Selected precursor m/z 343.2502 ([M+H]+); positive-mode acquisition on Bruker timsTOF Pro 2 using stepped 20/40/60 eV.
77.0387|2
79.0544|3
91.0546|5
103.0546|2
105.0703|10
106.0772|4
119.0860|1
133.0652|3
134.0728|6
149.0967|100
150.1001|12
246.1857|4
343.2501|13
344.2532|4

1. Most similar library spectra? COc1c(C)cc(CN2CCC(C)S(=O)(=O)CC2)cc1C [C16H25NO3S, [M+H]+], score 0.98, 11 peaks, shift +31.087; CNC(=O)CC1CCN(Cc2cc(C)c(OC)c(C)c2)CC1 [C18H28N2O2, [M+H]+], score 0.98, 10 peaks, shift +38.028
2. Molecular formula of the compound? C20H30N4O
3. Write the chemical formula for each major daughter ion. 246.1857 C16H24NO+, 149.0967 C10H13O+, 134.0728 C7H8N3+, 105.0703 C8H9+, 91.0546 C7H7+
4. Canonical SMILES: COc1c(C)cc(CN2CCCC(Cn3nc(C)nc3C)C2)cc1C
